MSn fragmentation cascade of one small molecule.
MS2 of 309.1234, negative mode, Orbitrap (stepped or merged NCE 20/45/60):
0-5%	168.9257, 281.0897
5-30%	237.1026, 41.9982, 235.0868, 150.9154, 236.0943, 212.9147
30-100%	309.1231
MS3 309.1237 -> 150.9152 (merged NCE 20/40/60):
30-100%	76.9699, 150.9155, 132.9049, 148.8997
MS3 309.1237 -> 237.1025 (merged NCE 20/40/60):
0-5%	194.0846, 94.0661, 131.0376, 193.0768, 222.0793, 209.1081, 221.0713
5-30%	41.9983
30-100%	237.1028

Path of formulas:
C18H17N2O3- -(C3H4O2)-> C15H13N2O-
Adduct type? [M-H]-
Which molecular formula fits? C18H18N2O3
Library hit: VEGF Receptor 2 Kinase Inhibitor I
Candidate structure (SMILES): CCOC(=O)c1c(C)[nH]c(C=C2C(=O)Nc3ccccc32)c1C
